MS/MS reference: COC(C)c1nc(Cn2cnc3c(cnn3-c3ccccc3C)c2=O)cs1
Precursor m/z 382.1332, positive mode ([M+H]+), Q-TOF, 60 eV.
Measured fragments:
intense [30-100%]:
124.022 [C6H6NS+] 70.996
moderate [5-30%]:
227.093 [C12H11N4O+] 210.066 [C12H8N3O+] 182.071
faint [0-5%]:
155.061 263.093 196.051 [C11H6N3O+] 200.083 172.087 183.057
